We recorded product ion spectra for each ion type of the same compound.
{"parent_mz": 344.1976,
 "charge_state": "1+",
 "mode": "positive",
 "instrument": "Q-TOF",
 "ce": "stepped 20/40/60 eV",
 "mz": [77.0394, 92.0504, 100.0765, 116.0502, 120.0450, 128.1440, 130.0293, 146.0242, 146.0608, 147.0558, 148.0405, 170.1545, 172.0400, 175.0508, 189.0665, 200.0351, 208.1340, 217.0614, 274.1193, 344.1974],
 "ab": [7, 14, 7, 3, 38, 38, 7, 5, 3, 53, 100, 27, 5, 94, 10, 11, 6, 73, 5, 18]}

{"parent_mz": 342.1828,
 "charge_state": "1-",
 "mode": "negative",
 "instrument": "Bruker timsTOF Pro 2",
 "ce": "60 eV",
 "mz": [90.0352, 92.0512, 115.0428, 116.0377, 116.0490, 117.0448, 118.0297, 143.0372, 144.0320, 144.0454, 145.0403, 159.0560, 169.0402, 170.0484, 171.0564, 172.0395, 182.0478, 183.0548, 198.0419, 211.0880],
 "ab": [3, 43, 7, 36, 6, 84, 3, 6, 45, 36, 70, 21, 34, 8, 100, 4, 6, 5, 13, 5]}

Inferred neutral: 343.1903 from 344.1976 as [M+H]+, 343.1901 from 342.1828 as [M-H]-
Formula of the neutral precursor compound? C19H25N3O3
Interpreted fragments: from the [M-H]- precursor, 171.0564 C10H7N2O-; 145.0403 C8H5N2O-; 144.0320 C8H4N2O-; 117.0448 C7H5N2-; 92.0512 C6H6N-
Connectivity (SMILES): N(C(=O)CC1NC(=O)c2ccccc2NC1=O)(C(CC)CC)C1CC1
